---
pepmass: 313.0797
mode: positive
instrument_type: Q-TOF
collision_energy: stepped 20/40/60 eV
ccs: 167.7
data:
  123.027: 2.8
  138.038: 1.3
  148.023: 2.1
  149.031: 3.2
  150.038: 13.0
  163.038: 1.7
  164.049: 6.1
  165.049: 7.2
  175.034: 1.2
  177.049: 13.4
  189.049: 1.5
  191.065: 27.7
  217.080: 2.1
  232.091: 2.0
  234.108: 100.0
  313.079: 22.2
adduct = [M+H]+
formula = C12H16N4O2S2
fragments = 234.108 C12H16N3S+; 191.065 C10H11N2S+; 177.049 C9H9N2S+; 165.049 C8H9N2S+; 150.038 C8H8NS+; 149.031 C8H7NS+
smiles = Cc1cccc2sc(N3CCN(S(N)(=O)=O)CC3)nc12
